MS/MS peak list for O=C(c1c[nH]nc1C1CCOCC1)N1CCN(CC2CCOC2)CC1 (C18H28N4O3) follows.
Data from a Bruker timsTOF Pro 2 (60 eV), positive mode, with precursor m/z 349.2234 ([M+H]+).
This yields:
77.0387 : 398 / 79.0545 : 494 / 80.0496 : 344 / 106.0655 : 999 / 107.0627 : 383 / 116.0497 : 298 / 118.0529 : 547 / 133.0766 : 987
CCS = 190.8
